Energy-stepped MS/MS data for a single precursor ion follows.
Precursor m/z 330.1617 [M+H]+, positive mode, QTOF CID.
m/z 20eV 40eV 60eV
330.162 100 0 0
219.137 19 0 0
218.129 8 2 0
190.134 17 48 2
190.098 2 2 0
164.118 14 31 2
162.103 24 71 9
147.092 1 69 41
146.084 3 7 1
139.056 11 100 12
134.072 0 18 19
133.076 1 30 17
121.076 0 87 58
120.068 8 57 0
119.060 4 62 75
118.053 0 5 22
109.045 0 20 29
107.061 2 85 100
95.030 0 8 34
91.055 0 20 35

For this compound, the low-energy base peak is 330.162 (C18H21FN3O2+) and the high-energy base peak is 107.061 (C6H7N2+).
fragments	190.134 C11H16N3+; 164.118 C9H14N3+; 162.103 C9H12N3+; 147.092 C9H11N2+; 139.056 C8H8FO+; 133.076 C8H9N2+; 121.076 C7H9N2+; 120.068 C7H8N2+
formula	C18H20FN3O2
smiles	CC(Oc1ccccc1F)C(=O)N1CCC(c2ccncn2)CC1
